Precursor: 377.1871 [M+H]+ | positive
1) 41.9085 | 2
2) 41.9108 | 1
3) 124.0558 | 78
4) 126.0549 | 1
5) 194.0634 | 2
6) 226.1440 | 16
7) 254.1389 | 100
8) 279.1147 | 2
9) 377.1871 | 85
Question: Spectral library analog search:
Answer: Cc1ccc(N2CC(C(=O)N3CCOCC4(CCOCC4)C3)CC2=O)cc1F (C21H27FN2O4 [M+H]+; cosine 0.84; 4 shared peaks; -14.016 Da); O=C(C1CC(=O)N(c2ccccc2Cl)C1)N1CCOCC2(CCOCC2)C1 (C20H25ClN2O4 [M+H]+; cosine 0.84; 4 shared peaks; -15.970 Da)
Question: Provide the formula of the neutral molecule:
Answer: C20H25FN2O4
Question: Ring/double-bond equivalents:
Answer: 9
Question: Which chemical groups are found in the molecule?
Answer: amide; lactam; benzene ring; aryl fluoride
Question: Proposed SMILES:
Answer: c1cc(F)ccc1N1CC(C(=O)N2CCOCC3(CCOCC3)C2)CC1=O
Question: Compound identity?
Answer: 4-{3,8-dioxa-11-azaspiro[5.6]dodecane-11-carbonyl}-1-(4-fluorophenyl)pyrrolidin-2-one
Question: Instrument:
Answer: Orbitrap ID-X
Question: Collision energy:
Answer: NCE 20%
